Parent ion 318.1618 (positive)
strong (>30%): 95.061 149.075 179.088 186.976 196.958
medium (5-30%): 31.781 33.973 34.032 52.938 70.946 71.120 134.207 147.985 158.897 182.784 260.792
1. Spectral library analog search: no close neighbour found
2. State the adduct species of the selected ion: [M+H]+
3. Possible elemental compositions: C17H20FN3O2 (+1.8 ppm), C9H24FN5O4S (+3.8 ppm), C12H21ClFN7 (+4.5 ppm); 29 CHNOPSFCl formulas within 10 ppm
4. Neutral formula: C17H20FN3O2
5. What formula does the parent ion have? C17H21FN3O2+
6. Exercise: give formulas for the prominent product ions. 149.075 C10H10F+
7. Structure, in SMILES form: CC(C(=O)NC1(c2ccc(F)cc2)CCOCC1)n1cccn1
8. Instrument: Bruker timsTOF Pro 2
9. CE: 40 eV
10. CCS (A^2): 243.7
